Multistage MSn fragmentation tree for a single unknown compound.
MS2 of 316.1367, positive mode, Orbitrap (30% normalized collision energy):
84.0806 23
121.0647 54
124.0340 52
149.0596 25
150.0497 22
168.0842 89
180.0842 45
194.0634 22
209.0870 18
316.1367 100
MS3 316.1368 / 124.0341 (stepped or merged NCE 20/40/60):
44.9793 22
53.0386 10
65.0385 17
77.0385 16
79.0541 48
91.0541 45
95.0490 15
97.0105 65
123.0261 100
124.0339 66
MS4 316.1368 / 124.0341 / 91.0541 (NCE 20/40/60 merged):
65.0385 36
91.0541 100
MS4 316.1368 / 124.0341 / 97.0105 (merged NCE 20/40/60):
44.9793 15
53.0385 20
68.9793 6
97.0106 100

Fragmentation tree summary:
C18H22NO2S+, minus C11H14NO2 gives C7H8S+, minus HS gives C7H7+
C18H22NO2S+, minus C11H14NO2 gives C7H8S+, minus C2H3 gives C5H5S+
Adduct	[M+H]+
Formula	C18H21NO2S
Smiles	Cc1ccccc1OCC(=O)N1CCC(c2ccsc2)CC1
